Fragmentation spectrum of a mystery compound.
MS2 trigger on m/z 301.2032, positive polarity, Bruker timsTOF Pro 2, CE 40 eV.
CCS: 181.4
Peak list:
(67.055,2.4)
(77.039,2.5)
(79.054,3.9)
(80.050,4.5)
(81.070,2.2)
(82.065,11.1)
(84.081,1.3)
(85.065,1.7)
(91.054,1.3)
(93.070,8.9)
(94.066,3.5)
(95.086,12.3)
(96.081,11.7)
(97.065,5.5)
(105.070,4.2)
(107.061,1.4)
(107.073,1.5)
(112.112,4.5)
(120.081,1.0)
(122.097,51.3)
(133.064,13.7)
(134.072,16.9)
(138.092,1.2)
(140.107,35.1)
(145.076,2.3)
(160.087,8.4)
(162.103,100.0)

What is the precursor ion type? [M+H]+. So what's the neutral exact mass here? 300.1950. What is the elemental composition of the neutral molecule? C17H24N4O. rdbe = 8. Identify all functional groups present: amide, secondary amine, benzene ring, piperidine, pyrazole. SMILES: CCn1ncc2ccc(NC(=O)CCC3CCNCC3)cc21.
